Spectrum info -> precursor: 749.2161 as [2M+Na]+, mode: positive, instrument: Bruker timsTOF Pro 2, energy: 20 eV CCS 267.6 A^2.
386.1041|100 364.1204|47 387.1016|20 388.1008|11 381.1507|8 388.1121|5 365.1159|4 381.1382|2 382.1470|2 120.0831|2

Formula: C18H21NO5S
Smiles: c1cccc(CC(NS(=O)(=O)c2cc(C)c(OC)cc2C)C(=O)O)c1
